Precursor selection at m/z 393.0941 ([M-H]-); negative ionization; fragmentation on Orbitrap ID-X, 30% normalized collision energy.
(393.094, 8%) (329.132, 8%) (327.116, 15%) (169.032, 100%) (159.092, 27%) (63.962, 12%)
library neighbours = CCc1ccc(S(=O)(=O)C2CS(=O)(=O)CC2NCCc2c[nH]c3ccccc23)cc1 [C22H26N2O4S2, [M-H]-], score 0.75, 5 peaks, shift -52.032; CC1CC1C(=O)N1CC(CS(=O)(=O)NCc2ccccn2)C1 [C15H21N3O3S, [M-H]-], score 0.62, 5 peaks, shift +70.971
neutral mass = 394.1021
candidate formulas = C11H17ClF2N10S (-0.3 ppm), C13H22F4N2O3S2 (+1.5 ppm), C18H22N2O4S2 (-1.8 ppm), C11H19FN8O3S2 (+2.1 ppm); 92 CHNOPSFCl formulas within 5 ppm
formula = C18H22N2O4S2
fragments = 327.116 C18H19N2O2S-; 169.032 C8H9O2S-; 159.092 C10H11N2-
smiles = Cc1ccc(C)c(S(=O)(=O)Nc2ccc(N3CCCCS3(=O)=O)cc2)c1
